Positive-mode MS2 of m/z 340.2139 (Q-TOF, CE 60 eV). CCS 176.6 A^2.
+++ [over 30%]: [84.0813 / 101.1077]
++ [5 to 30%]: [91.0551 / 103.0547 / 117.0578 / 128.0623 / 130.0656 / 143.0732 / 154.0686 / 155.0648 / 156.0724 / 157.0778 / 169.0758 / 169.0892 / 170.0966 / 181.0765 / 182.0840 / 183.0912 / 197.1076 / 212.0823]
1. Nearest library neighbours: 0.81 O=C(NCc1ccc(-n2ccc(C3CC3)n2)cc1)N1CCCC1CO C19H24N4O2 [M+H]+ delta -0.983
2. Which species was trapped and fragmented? [M+H]+
3. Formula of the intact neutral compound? C19H25N5O
4. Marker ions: 91.0551 = benzyl/tropylium
5. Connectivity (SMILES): CC1CN(C(=O)NCc2ccc(-n3ccc(C4CC4)n3)cc2)CCN1
